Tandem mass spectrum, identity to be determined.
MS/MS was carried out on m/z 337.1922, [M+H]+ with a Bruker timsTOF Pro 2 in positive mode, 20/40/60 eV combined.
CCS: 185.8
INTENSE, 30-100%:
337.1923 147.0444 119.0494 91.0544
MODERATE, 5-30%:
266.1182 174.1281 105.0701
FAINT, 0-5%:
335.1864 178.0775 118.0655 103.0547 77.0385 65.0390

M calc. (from [M+H]+): 337.1922 - 1.0073 = 336.1849 Da
Q: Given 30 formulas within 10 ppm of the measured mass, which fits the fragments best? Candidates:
C18H25FN2O3 0.0 ppm, 95%
C19H29O3P -1.5 ppm, 91%
C20H29ClO2 -2.0 ppm, 91%
C21H24N2O2 +3.4 ppm, 99%
C18H28N2O2S -6.6 ppm, 96%
The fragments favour C21H24N2O2 (+3.4 ppm; RDBE 11).
Formulas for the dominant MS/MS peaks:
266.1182 C17H16NO2+, loss of pyrrolidine (C4H9N)
147.0444 C9H7O2+, loss of C12H18N2
119.0494 C8H7O+, loss of C13H18N2O
105.0701 C8H9+, loss of C13H16N2O2
91.0544 C7H7+, loss of C14H18N2O2; benzyl/tropylium
So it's C1CCCN1Cc1ccccc1CNC(=O)c1ccc2c(c1)COC2, which fits C21H24N2O2.
